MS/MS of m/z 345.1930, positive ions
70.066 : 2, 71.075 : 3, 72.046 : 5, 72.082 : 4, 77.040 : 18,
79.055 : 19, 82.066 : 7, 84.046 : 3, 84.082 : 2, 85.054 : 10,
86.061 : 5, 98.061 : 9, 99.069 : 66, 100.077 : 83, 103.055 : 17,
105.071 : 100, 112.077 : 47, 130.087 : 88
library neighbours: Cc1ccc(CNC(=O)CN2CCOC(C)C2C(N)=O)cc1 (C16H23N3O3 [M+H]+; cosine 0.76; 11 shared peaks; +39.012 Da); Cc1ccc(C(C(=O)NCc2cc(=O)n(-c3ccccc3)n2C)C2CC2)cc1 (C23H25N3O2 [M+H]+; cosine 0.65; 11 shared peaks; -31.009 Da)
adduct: [M+H]+
formula: C18H24N4O3
fragments: 130.087 C6H12NO2+; 105.071 C8H9+; 100.077 C5H10NO+
rdbe: 9
smiles: Cc1cccc(Cn2[nH]ccc2=NC(=O)CN2CCOCC(O)C2)c1
name: 2-(6-hydroxy-1,4-oxazepan-4-yl)-N-{2-[(3-methylphenyl)methyl]-2,3-dihydro-1H-pyrazol-3-ylidene}acetamide
instrument: Bruker timsTOF Pro 2
collision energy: 60 eV
ccs: 177.2
